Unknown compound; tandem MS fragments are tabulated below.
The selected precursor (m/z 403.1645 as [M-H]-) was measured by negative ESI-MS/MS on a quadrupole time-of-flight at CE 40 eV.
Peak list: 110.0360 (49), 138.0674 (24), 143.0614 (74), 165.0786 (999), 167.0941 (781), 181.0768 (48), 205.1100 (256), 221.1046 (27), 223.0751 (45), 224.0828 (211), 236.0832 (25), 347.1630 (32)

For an [M-H]- ion, the uncharged species has mass 403.1645 + 1.0073 = 404.1718 Da.
Mass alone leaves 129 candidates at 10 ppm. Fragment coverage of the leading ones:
C15H23F3N8S -0.2 ppm, 99%
C17H21FN8O3 -0.7 ppm, 100%
C22H23F3N2O2 +1.5 ppm, 100%
C18H25N6O3P -2.0 ppm, 100%
C20H20N8O2 +2.1 ppm, 100%
Parsimony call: C20H20N8O2 (+2.1 ppm, RDBE 15) beats C17H21FN8O3, which covers the fragments equally but needs more heteroatom kinds.
Taking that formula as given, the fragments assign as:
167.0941 C7H11N4O-, loss of C13H8N4O
165.0786 C7H9N4O-, loss of C13H10N4O
110.0360 C4H4N3O-, loss of C16H15N5O
Formula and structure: C20H20N8O2; Cc1c(C(=O)N2CCCC(c3nc(=O)[nH][nH]3)C2)nnn1-c1cccc2cccnc12
